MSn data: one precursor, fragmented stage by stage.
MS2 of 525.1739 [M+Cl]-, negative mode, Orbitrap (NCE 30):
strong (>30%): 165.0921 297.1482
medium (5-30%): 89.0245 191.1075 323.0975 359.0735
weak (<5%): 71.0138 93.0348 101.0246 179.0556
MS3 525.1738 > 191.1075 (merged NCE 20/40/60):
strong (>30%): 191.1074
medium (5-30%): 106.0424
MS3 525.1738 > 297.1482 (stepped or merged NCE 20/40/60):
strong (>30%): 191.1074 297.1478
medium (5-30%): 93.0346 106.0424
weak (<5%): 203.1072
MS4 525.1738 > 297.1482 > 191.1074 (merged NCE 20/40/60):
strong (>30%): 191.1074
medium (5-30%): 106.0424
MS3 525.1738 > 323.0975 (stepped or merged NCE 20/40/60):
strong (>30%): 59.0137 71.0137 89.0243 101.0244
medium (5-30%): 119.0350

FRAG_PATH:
C22H34ClO12- -(C10H19ClO10)-> C12H15O2-
C22H34ClO12- -(C10H15ClO2)-> C12H19O10-
{"formula": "C22H34O12", "class": "Organooxygen compounds / Carbohydrates and carbohydrate conjugates", "smiles": "O1C(COC2OC(CO)C(O)C(O)C2O)C(O)C(O)C(O)C1OC(=O)C1=C(C)C=CCC1(C)C", "name": "jasminoside R", "reported_from": "Gardenia jasminoides"}
